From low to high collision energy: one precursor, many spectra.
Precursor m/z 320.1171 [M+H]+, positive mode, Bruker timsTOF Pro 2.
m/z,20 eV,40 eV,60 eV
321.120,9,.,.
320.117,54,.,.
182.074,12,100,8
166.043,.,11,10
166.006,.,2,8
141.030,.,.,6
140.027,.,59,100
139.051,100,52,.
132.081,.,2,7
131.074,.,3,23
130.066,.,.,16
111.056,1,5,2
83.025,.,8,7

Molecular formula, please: C16H18ClN3O2. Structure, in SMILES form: Cc1noc(CCC(=O)N2CC(C)(C)c3c(Cl)cccc32)n1. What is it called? 1-(4-chloro-3,3-dimethyl-2,3-dihydro-1H-indol-1-yl)-3-(3-methyl-1,2,4-oxadiazol-5-yl)propan-1-one.
